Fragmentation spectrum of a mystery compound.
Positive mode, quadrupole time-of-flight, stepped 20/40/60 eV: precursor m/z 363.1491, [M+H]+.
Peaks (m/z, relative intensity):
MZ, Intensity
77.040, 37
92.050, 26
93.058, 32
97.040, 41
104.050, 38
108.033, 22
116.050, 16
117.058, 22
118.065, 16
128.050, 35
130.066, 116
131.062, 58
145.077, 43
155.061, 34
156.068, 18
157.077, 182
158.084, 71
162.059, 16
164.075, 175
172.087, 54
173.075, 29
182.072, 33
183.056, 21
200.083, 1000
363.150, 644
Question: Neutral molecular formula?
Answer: C17H22N4O3S
Question: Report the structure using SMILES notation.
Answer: Cc1nn(-c2ccccc2)cc1NC(=O)N(CCS(C)(=O)=O)C1CC1
